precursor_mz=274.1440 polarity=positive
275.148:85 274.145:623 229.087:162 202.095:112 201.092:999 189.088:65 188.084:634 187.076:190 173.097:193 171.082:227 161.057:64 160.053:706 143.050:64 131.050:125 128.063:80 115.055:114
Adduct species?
[M+H]+
What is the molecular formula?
C16H19NO3
Best-matching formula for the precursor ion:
C16H20NO3+
Which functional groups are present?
amide, benzene ring, furan
Give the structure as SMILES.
CN(C)C(=O)COc1ccc2oc3c(c2c1)CCCC3
Title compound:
N,N-dimethyl-2-{8-oxatricyclo[7.4.0.0,2,7]trideca-1(9),2,4,6-tetraen-4-yloxy}acetamide
MS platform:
Bruker timsTOF Pro 2
Which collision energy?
20/40/60 eV combined
CCS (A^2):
171.4
